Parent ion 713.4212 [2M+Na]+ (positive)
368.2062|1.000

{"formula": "C18H27N5O2", "fragments": "368.2062 C18H27N5NaO2+", "instrument": "Bruker timsTOF Pro 2", "collision_energy": "40 eV", "ccs": "259.6"}
